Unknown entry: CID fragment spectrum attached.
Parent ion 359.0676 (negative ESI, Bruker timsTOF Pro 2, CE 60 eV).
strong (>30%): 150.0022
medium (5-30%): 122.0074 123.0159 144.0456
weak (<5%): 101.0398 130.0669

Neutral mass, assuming [M-H]-: 359.0676 + 1.0073 = 360.0749 Da.
Formula: C18H14F2N2O2S, +1.3 ppm, RDBE 12 (one of 142 candidates at 10 ppm).
Observed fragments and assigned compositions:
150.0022 C7H4NOS-, loss of C11H9F2NO
144.0456 C9H6NO-, loss of C9H7F2NOS
122.0074 C6H4NS-, loss of C12H9F2NO2
Portions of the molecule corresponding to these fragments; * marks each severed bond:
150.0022 *Sc1ccc(NC(*)=O)cc1
144.0456 *N1C(=C)c2ccccc2C1=O
122.0074 *Nc1ccc(S*)cc1
What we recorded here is N-{4-[(difluoromethyl)sulfanyl]phenyl}-2-(1-methylidene-3-oxo-2,3-dihydro-1H-isoindol-2-yl)acetamide, with formula C18H14F2N2O2S and SMILES C=C1c2ccccc2C(=O)N1CC(=O)Nc1ccc(SC(F)F)cc1.
